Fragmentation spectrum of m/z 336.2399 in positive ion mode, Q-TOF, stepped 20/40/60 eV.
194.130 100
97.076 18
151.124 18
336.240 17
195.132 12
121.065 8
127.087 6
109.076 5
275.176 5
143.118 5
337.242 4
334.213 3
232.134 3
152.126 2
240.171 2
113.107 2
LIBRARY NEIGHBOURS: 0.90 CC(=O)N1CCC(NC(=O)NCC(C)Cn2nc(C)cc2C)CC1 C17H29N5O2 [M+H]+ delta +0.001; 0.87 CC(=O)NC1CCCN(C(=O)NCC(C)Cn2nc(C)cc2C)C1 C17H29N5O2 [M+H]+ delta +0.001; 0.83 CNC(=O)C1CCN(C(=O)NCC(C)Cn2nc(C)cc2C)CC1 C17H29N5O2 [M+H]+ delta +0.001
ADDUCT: [M+H]+
CANDIDATE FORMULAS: C17H29N5O2 (+1.5 ppm), C14H30FN5O3 (-1.9 ppm), C12H30ClN9 (+4.0 ppm), C15H28F3N5 (+8.8 ppm), C17H34FNO2S (+9.5 ppm); 11 CHNOPSFCl formulas within 10 ppm
FORMULA: C17H29N5O2
SMILES: CC(=O)N1CCCN(C(=O)NCC(C)Cn2nc(C)cc2C)CC1
NAME: 4-acetyl-N-[3-(3,5-dimethyl-1H-pyrazol-1-yl)-2-methylpropyl]-1,4-diazepane-1-carboxamide
